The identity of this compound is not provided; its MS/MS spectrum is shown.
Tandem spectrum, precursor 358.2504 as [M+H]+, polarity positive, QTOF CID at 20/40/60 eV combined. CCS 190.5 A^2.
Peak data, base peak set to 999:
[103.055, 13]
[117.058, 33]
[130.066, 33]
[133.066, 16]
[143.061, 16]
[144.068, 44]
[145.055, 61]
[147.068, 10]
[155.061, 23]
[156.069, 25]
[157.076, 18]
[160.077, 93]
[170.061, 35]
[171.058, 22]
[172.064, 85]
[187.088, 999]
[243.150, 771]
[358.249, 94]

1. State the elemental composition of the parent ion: C21H32N3O2+
2. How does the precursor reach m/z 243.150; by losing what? C6H13NO
3. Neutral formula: C21H31N3O2
4. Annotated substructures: alcohol; methoxy; tertiary amine; benzene ring; pyrrolidine; pyrazole
5. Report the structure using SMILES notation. N1(Cc2cn(C(C)(C)C)nc2-c2cccc(OC)c2)CC(C)C(CO)C1
6. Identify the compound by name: [(3S,4S)-1-{[1-tert-butyl-3-(3-methoxyphenyl)-1H-pyrazol-4-yl]methyl}-4-methylpyrrolidin-3-yl]methanol
